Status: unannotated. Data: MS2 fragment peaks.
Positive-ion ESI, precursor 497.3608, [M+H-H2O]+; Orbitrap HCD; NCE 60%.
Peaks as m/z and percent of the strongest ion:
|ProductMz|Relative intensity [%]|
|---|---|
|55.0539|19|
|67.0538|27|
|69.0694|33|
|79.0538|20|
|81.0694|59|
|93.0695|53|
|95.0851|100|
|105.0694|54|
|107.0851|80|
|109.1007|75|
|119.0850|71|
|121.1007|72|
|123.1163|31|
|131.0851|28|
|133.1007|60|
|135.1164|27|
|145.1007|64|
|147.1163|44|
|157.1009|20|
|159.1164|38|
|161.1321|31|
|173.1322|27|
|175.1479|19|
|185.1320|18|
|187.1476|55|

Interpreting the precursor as [M+H-H2O]+ gives M = 497.3608 + 17.0033, i.e. 514.3641 Da.
39 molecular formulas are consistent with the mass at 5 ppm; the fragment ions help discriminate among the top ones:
C25H47FN6O4 -0.4 ppm, 100%
C30H49F3O3 +1.4 ppm, 100%
C28H46N6O3 +1.8 ppm, 100%
C32H50O5 -3.4 ppm, 100%
C33H48F2O2 +3.6 ppm, 100%
Tied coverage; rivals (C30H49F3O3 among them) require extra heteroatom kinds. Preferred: C32H50O5, -3.4 ppm, RDBE 8.
With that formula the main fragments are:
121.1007 C9H13+, loss of C23H36O4
119.0850 C9H11+, loss of C23H38O4
109.1007 C8H13+, loss of C24H36O4
107.0851 C8H11+, loss of C24H38O4
95.0851 C7H11+, loss of C25H38O4
Substructure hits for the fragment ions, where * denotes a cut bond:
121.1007 *C1C(C)C(C)CCC1(*)C
The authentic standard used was 3-O-acetyl-11-hydroxy-beta-boswellic acid, C32H50O5, SMILES CC(=O)OC1CCC2(C)C(CCC3(C)C2C(O)C=C2C4C(C)C(C)CCC4(C)CCC23C)C1(C)C(=O)O.
